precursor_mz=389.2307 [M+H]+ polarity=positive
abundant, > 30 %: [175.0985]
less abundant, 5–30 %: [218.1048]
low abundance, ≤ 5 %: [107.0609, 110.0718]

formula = C19H28N6O3
precursor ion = C19H29N6O3+
fragments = 218.1048 C10H12N5O+; 175.0985 C9H11N4+; 110.0718 C5H8N3+
rdbe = 9
smiles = CC(NC(=O)NC(c1nccn1C)c1nccn1C)C1CC(C(=O)O)C1(C)C
instrument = Bruker timsTOF Pro 2
collision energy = 40 eV
ccs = 190.0
